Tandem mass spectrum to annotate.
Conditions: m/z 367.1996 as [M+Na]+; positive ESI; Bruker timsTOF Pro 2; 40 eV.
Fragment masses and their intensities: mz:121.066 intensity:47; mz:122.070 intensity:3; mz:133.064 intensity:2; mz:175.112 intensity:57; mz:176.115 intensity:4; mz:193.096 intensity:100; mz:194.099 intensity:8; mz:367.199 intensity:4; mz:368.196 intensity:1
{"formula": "C20H28N2O3", "groups": "amide; methoxy; benzene ring", "smiles": "COc1ccc(C2(NC(=O)CCNC(=O)C3CC3C)CCCC2)cc1"}
